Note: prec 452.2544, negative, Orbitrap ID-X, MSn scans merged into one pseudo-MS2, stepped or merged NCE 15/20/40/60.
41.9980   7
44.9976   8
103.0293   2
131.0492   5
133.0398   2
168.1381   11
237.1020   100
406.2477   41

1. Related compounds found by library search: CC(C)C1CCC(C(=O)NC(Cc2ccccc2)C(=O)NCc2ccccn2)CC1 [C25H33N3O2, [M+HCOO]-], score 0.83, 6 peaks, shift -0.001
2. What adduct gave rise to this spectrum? [M+HCOO]-
3. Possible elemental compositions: C15H31F2N9O2 (-1.7 ppm), C17H34F5N3O2 (-2.3 ppm), C18H38FN5S2 (+2.3 ppm), C25H33N3O2 (-2.7 ppm); 20 CHNOPSFCl formulas within 5 ppm
4. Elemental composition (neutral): C25H33N3O2
5. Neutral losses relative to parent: CH2O2 (formic acid from the adduct) to 406.2477
6. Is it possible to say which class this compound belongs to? Organic acids and derivatives / Carboxylic acids and derivatives
7. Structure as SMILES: CC(C)C1CCC(C(=O)NC(Cc2ccccc2)C(=O)NCc2cccnc2)CC1
